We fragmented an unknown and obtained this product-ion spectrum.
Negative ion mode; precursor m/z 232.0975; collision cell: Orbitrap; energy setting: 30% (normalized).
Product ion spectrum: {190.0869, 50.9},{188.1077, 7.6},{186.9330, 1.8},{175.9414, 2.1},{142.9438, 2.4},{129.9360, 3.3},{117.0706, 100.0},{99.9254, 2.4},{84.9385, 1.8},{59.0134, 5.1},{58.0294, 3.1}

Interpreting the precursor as [M-H]- gives M = 232.0975 + 1.0073, i.e. 233.1048 Da.
7 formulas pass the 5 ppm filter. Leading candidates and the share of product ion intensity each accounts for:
C11H17F2NS -0.9 ppm, 55%
C13H15NO3 -1.8 ppm, 92%
C8H16ClN5O +1.9 ppm, 30%
C7H16N5O2P +2.6 ppm, 88%
C6H12FN7O2 +4.8 ppm, 88%
Given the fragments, C13H15NO3 is the most plausible formula (-1.8 ppm; RDBE 7).
Going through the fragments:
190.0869 C11H12NO2-, loss of ketene (C2H2O)
188.1077 C12H14NO-, loss of carbon dioxide (CO2)
117.0706 C9H9-, loss of C4H5NO3
59.0134 C2H3O2-, loss of C11H11NO; acetate or sugar cross-ring ion
58.0294 C2H4NO-, loss of C11H10O2
Substructure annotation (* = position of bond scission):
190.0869 *N1CCc2ccccc2C1CC(=O)O
188.1077 *CC1c2ccccc2CCN1C(C)=O
59.0134 *CC(=O)O
58.0294 *N(*)C(C)=O
Compound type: Organoheterocyclic compounds / Tetrahydroisoquinolines
The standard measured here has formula C13H15NO3 and structure CC(=O)N1CCc2ccccc2C1CC(=O)O.
